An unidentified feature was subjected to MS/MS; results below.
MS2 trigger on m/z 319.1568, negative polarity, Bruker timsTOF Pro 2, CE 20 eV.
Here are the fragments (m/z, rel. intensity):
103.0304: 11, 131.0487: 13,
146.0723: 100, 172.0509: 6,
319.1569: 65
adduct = [M-H]-
neutral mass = 320.1637
precursor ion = C19H19N4O-
fragments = 146.0723 C8H8N3-; 131.0487 C9H7O-; 103.0304 C6H3N2-
formula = C19H20N4O
rdbe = 12
groups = amide, nitrile, benzene ring, pyridine
smiles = c1cccc(C2(CNC(=O)CN(C)c3ccc(C#N)cn3)CC2)c1
